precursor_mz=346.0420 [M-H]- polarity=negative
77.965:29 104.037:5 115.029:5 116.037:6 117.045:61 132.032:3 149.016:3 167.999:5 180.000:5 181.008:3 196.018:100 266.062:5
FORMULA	C16H14ClN3O2S
SMILES	N(c1ccc(S(N)(=O)=O)cc1C#N)C1CCc2cc(Cl)ccc21
INSTRUMENT	Bruker timsTOF Pro 2
COLLISION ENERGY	40 eV
CCS	183.1
